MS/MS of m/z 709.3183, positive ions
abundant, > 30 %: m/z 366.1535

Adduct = [2M+Na]+
Formula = C17H21N5O3
Instrument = Bruker timsTOF Pro 2
Collision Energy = 20/40/60 eV combined
Ccs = 279.0
